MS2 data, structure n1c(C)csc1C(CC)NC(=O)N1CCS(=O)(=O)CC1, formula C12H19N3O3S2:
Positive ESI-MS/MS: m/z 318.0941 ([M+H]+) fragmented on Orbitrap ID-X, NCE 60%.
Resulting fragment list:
peaks <- data.frame(Mz = c(44.9792, 68.0491, 70.0284, 73.0103, 100.0212, 112.0212, 140.0525),
  h = c(0.07, 0.05, 0.02, 0.18, 0.02, 0.24, 1.00),
  ion = c("CHS+", "C4H6N+", "C3H4NO+", "C3H5S+", "C4H6NS+", "C5H6NS+", "C7H10NS+"))
